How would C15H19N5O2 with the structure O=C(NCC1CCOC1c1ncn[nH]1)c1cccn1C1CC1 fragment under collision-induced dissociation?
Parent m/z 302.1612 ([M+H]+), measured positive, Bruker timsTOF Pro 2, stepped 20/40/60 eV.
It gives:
mz	Abundance
77.039	0.156
78.034	0.068
79.054	0.240
106.065	0.991
134.061	1.000
152.083	0.138
195.088	0.944
302.161	0.177
Ion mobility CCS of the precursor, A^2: 169.8
